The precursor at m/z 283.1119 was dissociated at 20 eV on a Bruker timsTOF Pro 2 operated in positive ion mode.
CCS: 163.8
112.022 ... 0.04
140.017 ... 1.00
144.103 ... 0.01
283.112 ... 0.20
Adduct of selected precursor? [M+H]+
Neutral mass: 282.1038
Formulas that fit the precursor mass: C11H12F2N6O (+2.0 ppm), C13H18N2O3S (+2.9 ppm), C16H14F4 (+5.2 ppm); 31 CHNOPSFCl formulas within 10 ppm
Formula: C13H18N2O3S
Exercise: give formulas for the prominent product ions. 140.017 C6H6NOS+, 112.022 C5H6NS+
Functional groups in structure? carboxylic acid; amide; piperidine; thiazole
Tentative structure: C1(C(=O)O)CCN(C(=O)CCc2cscn2)CC1C
